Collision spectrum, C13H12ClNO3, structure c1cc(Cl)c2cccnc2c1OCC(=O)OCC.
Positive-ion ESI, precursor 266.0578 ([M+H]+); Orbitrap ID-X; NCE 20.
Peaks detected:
<mz_array>192.021 266.058 220.016 179.013 238.027</mz_array>
<intensity_array>100 99 57 17 11</intensity_array>
